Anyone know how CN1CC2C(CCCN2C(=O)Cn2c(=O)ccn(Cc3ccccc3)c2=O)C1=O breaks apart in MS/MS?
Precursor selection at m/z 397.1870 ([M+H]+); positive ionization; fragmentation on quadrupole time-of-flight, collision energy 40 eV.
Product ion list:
82.029(0.022) C4H4NO+
91.055(1.000) C7H7+
96.008(0.061) C4H2NO2+
120.082(0.483) C8H10N+
155.119(0.086) C8H15N2O+
215.082(0.718) C12H11N2O2+
243.077(0.082) C13H11N2O3+
